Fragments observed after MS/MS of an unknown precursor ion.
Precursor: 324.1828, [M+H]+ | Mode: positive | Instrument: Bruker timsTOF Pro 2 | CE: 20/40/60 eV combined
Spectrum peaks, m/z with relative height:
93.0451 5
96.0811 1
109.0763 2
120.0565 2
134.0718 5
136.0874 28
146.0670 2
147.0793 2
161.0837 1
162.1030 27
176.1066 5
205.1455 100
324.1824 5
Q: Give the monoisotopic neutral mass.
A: 323.1746
Q: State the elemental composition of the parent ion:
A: C18H22N5O+
Q: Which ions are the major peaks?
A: 205.1455 C11H17N4+; 162.1030 C9H12N3+; 136.0874 C7H10N3+; 134.0718 C7H8N3+; 93.0451 C5H5N2+
Q: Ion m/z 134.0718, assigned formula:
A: C7H8N3+
Q: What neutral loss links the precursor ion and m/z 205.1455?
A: C7H5NO
Q: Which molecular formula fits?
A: C18H21N5O
Q: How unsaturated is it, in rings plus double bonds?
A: 11
Q: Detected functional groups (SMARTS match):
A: tertiary amine; aniline nitrogen; benzene ring; piperazine
Q: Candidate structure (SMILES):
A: o1c(C(C)N2CCN(c3nccnc3C)CC2)nc2ccccc12
